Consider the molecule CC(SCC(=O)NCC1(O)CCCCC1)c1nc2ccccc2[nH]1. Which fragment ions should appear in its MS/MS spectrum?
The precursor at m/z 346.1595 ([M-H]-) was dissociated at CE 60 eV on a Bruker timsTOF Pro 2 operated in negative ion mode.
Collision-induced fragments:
Large (>30%) | 72.976 [C2HOS-],117.046 [C7H5N2-],141.046,143.062 [C9H7N2-],175.035 [C9H7N2S-]
Medium (5-30%) | 90.002 [C2H4NOS-],95.051 [C6H7O-],157.078,201.082 [C9H15NO2S-],202.091 [C9H16NO2S-]
Small (<5%) | 71.994,130.051,155.062,184.080 [C9H14NOS-],202.101
